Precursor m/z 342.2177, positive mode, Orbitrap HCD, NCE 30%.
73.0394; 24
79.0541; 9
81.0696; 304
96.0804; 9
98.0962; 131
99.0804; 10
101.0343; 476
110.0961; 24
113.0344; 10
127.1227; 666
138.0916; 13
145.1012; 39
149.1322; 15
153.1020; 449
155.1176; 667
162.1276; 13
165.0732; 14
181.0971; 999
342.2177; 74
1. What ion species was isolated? [M+H]+
2. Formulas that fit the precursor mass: C20H27N3O2 (+0.3 ppm), C12H29ClFN7O (-0.6 ppm), C10H25F2N9O2 (+1.5 ppm), C15H30F3N3S (-2.4 ppm), C15H28ClN7 (+2.8 ppm); 14 CHNOPSFCl formulas within 5 ppm
3. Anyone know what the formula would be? C20H27N3O2
4. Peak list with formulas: 181.0971 C9H13N2O2+; 155.1176 C8H15N2O+; 127.1227 C7H15N2+
5. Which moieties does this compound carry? lactam; urea; benzene ring; piperazine
6. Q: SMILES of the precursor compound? CC1(CNC(=O)N2CC(=O)NC3CCCCC32)Cc2ccccc2C1
